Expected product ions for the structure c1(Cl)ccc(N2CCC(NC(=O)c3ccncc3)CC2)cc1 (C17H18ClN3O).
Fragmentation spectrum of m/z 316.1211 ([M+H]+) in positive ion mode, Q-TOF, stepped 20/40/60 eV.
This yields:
30-100% at m/z 194.0736 [C11H13ClN+] / 316.1216 [C17H19ClN3O+].
5-30% at m/z 111.0000 [C6H4Cl+] / 138.0112 [C7H5ClN+] / 140.0268 [C7H7ClN+] / 166.0425 [C9H9ClN+].
0-5% at m/z 106.0292 [C6H4NO+] / 130.0660 [C9H8N+] / 152.0264 [C8H7ClN+] / 159.1047 [C11H13N+] / 179.0500 / 189.1030 [C11H13N2O+] / 192.0582 [C11H11ClN+].
